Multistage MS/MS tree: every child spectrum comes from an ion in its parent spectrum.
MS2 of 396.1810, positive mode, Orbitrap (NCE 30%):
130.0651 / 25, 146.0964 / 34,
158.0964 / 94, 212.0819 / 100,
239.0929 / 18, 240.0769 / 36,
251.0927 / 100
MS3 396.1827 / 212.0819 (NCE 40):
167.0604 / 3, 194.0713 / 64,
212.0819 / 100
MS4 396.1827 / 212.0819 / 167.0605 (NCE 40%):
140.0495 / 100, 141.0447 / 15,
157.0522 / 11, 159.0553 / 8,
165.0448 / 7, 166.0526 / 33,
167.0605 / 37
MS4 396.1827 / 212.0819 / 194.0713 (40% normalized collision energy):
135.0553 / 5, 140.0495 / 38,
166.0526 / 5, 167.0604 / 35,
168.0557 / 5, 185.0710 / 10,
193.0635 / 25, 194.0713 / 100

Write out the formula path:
C24H22N5O+, minus C12H12N2 gives C12H10N3O+, minus CH3NO gives C11H7N2+
C24H22N5O+, minus C12H12N2 gives C12H10N3O+, minus H2O gives C12H8N3+
Question: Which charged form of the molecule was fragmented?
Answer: [M+H]+
Question: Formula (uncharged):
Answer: C24H21N5O
Question: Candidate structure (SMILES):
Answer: O=C(c1cc(-c2cnc3[nH]ccc3c2)ccn1)N1CC2(CCC2)C1c1cccnc1
